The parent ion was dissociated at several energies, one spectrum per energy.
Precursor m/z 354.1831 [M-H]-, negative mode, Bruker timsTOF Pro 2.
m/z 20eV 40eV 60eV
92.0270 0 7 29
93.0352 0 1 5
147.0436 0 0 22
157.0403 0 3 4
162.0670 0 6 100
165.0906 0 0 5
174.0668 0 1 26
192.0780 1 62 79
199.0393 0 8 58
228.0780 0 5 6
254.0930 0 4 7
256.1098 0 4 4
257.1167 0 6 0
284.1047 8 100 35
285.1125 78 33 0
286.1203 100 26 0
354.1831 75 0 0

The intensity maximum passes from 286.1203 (C15H16N3O3-) at low energy to 162.0670 (C8H8N3O-) at high energy.
FRAGMENTS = 286.1203 C15H16N3O3-; 285.1125 C15H15N3O3-; 284.1047 C15H14N3O3-; 192.0780 C9H10N3O2-; 174.0668 C9H8N3O-; 162.0670 C8H8N3O-; 92.0270 C4H2N3-
FORMULA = C20H25N3O3
SMILES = CC(C)=CCOc1cccc(C(=O)Nc2cc(C3CCOCC3)[nH]n2)c1
